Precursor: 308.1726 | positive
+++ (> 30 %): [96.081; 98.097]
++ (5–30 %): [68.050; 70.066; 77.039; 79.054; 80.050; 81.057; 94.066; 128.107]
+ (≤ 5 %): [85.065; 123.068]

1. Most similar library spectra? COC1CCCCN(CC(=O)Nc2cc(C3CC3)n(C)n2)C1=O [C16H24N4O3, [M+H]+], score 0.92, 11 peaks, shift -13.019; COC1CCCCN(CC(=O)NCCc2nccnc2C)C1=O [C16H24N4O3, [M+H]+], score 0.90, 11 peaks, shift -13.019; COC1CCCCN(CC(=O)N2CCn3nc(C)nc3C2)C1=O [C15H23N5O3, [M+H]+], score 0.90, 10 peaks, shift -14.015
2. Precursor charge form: [M+H]+
3. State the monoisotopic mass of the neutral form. 307.1644
4. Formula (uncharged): C14H21N5O3
5. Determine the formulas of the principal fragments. 128.107 C7H14NO+, 98.097 C6H12N+, 96.081 C6H10N+, 94.066 C6H8N+, 81.057 C5H7N+, 80.050 C5H6N+, 70.066 C4H8N+, 68.050 C4H6N+
6. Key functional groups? amide; lactam; methoxy
7. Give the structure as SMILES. COC1CCCCN(CC(=O)N2CCn3ncnc3C2)C1=O
8. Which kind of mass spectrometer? Bruker timsTOF Pro 2
9. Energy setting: 60 eV
10. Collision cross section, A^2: 237.3
